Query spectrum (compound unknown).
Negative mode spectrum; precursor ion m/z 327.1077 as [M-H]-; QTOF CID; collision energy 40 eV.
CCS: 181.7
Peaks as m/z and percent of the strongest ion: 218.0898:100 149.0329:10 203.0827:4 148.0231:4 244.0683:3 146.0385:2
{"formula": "C14H15F3N4O2", "smiles": "C(F)(F)(F)c1cc(C2CCCN(C(=O)c3ocnc3C)C2)n[nH]1"}
